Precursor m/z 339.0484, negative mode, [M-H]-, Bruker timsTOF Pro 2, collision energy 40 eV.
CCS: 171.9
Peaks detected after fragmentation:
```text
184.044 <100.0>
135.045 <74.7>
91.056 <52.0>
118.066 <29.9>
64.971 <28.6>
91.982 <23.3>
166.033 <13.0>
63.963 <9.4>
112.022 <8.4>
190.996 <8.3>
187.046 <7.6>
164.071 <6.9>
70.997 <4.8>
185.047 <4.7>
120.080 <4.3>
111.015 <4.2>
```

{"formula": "C14H16N2O4S2", "rdbe": "8", "smiles": "Cc1nc(C)c(S(=O)(=O)NCCc2ccc(C(=O)O)cc2)s1"}
